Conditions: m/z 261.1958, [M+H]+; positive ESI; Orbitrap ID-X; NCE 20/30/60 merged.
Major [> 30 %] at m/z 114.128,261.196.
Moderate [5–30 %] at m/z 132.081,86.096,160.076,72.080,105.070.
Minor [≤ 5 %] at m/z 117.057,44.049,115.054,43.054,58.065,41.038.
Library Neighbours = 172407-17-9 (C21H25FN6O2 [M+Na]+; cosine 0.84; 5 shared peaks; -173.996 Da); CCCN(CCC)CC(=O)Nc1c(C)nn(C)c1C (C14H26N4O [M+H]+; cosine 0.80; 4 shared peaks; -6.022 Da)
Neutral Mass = 260.1889
Candidate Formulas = C16H24N2O (-1.3 ppm), C9H21FN8 (+4.6 ppm)
Formula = C16H24N2O
Smiles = CCCN(CCC)CCc1cccc2c1CC(=O)N2
Name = ropinirole
